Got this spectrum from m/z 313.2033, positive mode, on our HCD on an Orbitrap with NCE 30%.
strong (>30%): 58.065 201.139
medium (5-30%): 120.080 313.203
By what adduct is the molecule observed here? [M+H]+
Predicted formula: C18H24N4O
Which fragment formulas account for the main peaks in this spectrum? 201.139 C13H17N2+, 120.080 C8H10N+, 58.065 C3H8N+
Loss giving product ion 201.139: C5H8N2O
Q: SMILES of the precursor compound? CC(C)c1noc(CN2CC3CN(c4ccccc4)CC3C2)n1
